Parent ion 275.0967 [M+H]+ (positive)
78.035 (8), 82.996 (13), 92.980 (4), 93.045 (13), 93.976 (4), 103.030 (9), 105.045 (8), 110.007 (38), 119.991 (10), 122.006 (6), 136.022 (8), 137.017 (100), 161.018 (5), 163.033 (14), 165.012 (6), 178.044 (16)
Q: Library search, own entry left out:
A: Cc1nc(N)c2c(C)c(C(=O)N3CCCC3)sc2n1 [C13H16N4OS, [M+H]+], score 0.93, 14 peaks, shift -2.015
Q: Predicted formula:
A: C13H14N4OS
Q: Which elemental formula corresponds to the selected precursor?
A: C13H15N4OS+
Q: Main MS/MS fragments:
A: 178.044 C8H8N3S+; 163.033 C8H7N2S+; 161.018 C8H5N2S+; 78.035 C5H4N+
Q: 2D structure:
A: Cc1nc(N)c2c(C)c(C(=O)N3CC=CC3)sc2n1
Q: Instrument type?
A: Bruker timsTOF Pro 2
Q: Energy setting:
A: 60 eV
Q: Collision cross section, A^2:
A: 165.1
